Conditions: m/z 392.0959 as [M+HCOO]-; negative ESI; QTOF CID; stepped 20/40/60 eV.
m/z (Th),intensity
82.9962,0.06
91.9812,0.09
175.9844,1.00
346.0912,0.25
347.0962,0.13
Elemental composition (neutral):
C13H21N3O4S2
Determine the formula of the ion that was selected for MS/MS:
C14H22N3O6S2-
So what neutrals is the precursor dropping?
CH2O2 (formic acid from the adduct) to 346.0912
SMILES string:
CNS(=O)(=O)c1csc(C(=O)NC2CCN(CCOC)C2)c1
